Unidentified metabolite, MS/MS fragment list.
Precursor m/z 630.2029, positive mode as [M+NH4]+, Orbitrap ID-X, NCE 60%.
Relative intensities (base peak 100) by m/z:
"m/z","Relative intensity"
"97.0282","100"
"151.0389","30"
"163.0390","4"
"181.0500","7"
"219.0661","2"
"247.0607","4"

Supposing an [M+NH4]+ ion, M works out to 630.2029 - 18.0338 = 612.1691 Da.
Entry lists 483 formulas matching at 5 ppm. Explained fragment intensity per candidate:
C23H28F4N4O11 0.0 ppm, 100%
C34H29ClF4O4 0.0 ppm, 100%
C27H32O16 +0.1 ppm, 100%
C33H24N8O3S -0.2 ppm, 100%
Tied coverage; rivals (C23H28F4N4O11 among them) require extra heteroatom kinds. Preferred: C27H32O16, +0.1 ppm, RDBE 12.
My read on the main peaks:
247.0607 C13H11O5+, loss of C14H25NO11
181.0500 C9H9O4+, loss of C18H27NO12
163.0390 C9H7O3+, loss of C18H29NO13
151.0389 C8H7O3+, loss of C19H29NO13
97.0282 C5H5O2+, loss of C22H31NO14
What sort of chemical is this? Tannins / Hydrolyzable tannins
Output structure COc1cc(C(=O)OCC2(O)COC(OC3C(Oc4ccc(C(=O)O)cc4OC)OC(CO)C(O)C3O)C2O)ccc1O, formula C27H32O16.
